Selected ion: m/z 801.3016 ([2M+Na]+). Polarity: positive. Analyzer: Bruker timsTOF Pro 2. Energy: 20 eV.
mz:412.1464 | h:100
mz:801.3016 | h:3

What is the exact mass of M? 389.1562
What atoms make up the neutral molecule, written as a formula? C17H22F3N3O4
